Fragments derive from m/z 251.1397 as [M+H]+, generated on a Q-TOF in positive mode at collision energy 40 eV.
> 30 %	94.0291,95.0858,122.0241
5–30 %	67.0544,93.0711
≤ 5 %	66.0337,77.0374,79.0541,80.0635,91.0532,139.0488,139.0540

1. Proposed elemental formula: C13H18N2O3
2. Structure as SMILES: O=C(NC1CCC(CO)CC1)c1ncccc1O
